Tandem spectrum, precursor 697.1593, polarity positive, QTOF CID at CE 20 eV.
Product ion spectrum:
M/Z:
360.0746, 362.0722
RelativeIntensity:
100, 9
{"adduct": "[2M+Na]+", "formula": "C13H15N5O4S"}
